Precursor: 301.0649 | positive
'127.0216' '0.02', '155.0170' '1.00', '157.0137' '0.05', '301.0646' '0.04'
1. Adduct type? [M+H]+
2. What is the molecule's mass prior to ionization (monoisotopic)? 300.0569
3. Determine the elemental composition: C15H12N2O3S
4. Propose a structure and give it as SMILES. c12ccccc1ncn(Cc1ccc(C(=O)OC)s1)c2=O
5. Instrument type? Bruker timsTOF Pro 2
6. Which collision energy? 20 eV
7. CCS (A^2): 170.1
